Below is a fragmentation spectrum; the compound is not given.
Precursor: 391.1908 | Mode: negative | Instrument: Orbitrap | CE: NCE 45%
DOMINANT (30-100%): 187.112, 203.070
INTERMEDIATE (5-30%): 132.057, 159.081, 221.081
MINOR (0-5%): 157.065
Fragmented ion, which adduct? [M-H]-
Best-fit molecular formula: C25H28O4
Q: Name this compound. Glabrol
Translate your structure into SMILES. CC(C)=CCc1cc(C2CC(=O)c3ccc(O)c(CC=C(C)C)c3O2)ccc1O
source_family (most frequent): Fabaceae
